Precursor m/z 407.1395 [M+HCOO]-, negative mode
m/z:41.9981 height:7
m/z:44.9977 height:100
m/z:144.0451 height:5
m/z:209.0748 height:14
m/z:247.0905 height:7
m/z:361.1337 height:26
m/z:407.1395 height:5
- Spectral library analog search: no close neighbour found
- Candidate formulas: C11H21F3N4O6 (-0.1 ppm), C17H22N4O3S (+0.1 ppm), C12H29Cl2N4O2P (+2.2 ppm), C12H22F4N4O2S (+3.7 ppm), C16H27ClN2O3S (-5.0 ppm); 49 CHNOPSFCl formulas within 5 ppm
- So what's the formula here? C17H22N4O3S
- PRECURSOR_FORMULA: C18H23N4O5S-
- Main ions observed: 361.1337 C17H21N4O3S-, 209.0748 C10H13N2OS-, 41.9981 CNO-
- List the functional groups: urea; thioether; benzene ring
- Which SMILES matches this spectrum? CSCc1cccc(CNC(=O)NC2CCOC2c2nc(C)no2)c1
- Which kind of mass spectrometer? Orbitrap ID-X
- Which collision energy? merged NCE 15/20/60
